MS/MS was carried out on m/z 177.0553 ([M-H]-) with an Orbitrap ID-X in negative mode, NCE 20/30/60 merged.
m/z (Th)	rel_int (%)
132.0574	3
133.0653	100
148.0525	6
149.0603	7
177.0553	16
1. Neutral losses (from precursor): CO (carbon monoxide) to 149.0603; CO2 (carbon dioxide) to 133.0653
2. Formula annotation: C10H10O3
3. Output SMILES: Cc1cccc2c1OC(C(=O)O)C2
